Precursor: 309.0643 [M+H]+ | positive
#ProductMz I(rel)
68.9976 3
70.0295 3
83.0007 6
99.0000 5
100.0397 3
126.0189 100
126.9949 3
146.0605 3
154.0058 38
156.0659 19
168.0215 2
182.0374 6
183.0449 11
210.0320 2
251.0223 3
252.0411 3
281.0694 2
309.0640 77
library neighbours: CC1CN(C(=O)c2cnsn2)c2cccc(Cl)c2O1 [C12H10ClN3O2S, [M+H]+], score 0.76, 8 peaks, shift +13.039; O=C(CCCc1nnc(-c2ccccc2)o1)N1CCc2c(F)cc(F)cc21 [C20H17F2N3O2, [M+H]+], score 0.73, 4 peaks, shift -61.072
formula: C14H13ClN2O4
smiles: COc1cc(C(=O)N2CC(C)Oc3c(Cl)cccc32)on1
instrument: Bruker timsTOF Pro 2
collision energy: 20/40/60 eV combined
ccs: 167.2
